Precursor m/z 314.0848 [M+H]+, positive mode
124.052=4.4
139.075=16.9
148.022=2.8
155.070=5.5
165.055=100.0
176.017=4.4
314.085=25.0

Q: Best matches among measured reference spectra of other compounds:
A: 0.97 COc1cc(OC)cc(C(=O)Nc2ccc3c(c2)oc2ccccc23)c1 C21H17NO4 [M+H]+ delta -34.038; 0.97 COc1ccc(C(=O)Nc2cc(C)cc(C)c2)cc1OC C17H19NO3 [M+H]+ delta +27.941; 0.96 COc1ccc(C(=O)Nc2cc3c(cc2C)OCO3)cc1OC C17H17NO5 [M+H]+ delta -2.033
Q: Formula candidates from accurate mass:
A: C15H9F2N5O (0.0 ppm), C17H15NO3S (+0.8 ppm), C14H13F2NO5 (+4.3 ppm); 27 CHNOPSFCl formulas within 5 ppm
Q: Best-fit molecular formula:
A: C17H15NO3S
Q: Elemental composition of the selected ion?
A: C17H16NO3S+
Q: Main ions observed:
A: 176.017 C9H6NOS+, 165.055 C9H9O3+, 139.075 C8H11O2+, 124.052 C7H8O2+
Q: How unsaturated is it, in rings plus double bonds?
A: 11
Q: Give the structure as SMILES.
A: COc1cc(OC)cc(C(=O)Nc2ccc3sccc3c2)c1
Q: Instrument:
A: Orbitrap ID-X
Q: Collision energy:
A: NCE 30
